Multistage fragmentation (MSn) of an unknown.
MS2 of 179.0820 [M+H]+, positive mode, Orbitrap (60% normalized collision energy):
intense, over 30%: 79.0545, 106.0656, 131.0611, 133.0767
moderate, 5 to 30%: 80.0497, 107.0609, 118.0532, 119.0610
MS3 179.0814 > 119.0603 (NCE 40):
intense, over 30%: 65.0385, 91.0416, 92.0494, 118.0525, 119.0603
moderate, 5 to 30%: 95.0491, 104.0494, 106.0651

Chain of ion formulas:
C9H11N2O2+ -(C2H4O2)-> C7H7N2+
Q: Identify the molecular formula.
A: C9H10N2O2
Q: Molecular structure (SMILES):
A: O=C(O)C1CCc2ncncc2C1
